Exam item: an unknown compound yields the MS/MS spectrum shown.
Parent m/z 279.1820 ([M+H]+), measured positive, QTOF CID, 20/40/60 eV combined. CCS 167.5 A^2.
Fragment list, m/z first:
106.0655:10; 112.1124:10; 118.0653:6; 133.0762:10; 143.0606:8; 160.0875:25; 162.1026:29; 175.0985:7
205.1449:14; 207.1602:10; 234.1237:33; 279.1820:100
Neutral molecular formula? C14H22N4O2
Which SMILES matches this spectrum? CCOC(=O)c1nccc(N2CCC(C)(N(C)C)C2)n1
